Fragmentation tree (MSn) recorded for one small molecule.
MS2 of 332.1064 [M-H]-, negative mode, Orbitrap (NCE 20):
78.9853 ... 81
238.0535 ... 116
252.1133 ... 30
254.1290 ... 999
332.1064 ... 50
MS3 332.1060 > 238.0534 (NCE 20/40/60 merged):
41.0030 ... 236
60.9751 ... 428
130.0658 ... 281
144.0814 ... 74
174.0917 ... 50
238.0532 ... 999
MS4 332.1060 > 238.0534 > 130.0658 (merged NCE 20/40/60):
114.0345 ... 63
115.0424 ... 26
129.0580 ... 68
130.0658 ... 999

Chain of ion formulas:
C16H18N3O3S- -(C5H6N2)-> C11H12NO3S- -(C2H4O3S)-> C9H8N-
Formula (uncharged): C16H19N3O3S
Structure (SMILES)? Cc1ccc(C)c(N(CC(=O)Nc2cccnc2)S(C)(=O)=O)c1
